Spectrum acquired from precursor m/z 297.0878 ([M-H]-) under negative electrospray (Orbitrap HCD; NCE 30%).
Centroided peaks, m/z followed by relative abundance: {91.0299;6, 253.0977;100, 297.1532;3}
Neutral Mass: 298.0954
Precursor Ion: C16H13N2O4-
Fragments: 253.0977 C15H13N2O2-
Neutral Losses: CO2 (carbon dioxide) to 253.0977
Formula: C16H14N2O4
Rdbe: 11
Class: Organoheterocyclic compounds > Benzopyrans > 1-benzopyrans
Groups: carboxylic acid, benzene ring, pyridine
Smiles: CC(C)c1ccc2oc3nc(N)c(C(=O)O)cc3c(=O)c2c1
Name: amlexanox
